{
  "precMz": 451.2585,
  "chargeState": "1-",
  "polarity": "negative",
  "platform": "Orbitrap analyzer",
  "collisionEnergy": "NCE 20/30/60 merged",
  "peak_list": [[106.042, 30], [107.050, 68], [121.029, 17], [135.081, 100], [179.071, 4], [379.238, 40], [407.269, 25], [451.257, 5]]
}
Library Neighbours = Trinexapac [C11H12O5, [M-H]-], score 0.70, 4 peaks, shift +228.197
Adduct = [M-H]-
Formula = C27H36N2O4
Neutral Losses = CO2 (carbon dioxide) to 407.269
Rdbe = 11
Class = Phenylpiperidines
Np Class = Terpenoids; Diterpenoids
Name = Repaglinide
Smiles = CCOc1cc(CC(=O)NC(CC(C)C)c2ccccc2N2CCCCC2)ccc1C(=O)O
Reported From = Salvia regla
